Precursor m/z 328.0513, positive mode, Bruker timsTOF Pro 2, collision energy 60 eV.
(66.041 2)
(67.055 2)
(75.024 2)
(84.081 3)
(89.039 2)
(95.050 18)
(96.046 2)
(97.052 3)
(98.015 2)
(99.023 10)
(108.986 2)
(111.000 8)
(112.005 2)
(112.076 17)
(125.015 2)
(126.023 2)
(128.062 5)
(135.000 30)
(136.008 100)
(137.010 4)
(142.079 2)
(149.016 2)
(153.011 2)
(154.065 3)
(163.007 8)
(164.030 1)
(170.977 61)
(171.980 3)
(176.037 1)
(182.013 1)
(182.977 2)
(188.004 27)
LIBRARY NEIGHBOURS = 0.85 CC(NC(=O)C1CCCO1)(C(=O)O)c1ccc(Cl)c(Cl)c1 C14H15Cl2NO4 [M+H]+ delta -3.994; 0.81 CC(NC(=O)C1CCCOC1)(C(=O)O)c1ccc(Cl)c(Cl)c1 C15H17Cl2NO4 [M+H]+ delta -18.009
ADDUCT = [M+H]+
FORMULA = C15H15Cl2NO3
RDBE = 8
SMILES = CC(NC(=O)C1CC12CC2)(C(=O)O)c1ccc(Cl)c(Cl)c1
